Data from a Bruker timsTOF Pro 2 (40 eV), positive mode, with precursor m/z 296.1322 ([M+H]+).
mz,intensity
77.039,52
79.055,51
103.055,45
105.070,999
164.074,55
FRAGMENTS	164.074 C6H14NO2S+; 105.070 C8H9+; 77.039 C6H5+
FORMULA	C15H21NO3S
SMILES	Cc1cccc(CC(=O)N2CCS(=O)(=O)C(C)C2C)c1
